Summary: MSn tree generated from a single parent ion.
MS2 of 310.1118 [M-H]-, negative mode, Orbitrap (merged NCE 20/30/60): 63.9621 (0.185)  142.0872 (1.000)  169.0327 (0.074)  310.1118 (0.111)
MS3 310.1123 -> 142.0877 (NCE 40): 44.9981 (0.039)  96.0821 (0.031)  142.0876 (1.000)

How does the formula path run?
C15H20NO4S- -(C8H8O2S)-> C7H12NO2-
Give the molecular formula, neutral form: C15H21NO4S. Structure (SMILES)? CCC1(C(=O)O)CCCN1S(=O)(=O)Cc1cccc(C)c1.
